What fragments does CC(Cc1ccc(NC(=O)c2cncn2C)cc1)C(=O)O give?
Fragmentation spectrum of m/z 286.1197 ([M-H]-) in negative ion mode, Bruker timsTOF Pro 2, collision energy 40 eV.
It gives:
strong (>30%): 213.0904 81.0467 [C4H5N2-] 204.0667 [C11H10NO3-] 160.0763 [C10H10NO-]
medium (5-30%): 240.1130 [C14H14N3O-] 132.0458 [C8H6NO-] 158.0621 [C10H8NO-] 213.1019 [C13H13N2O-] 214.0997 [C12H12N3O-] 200.0810 [C11H10N3O-] 158.0570 123.0556
CCS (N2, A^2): 169.1
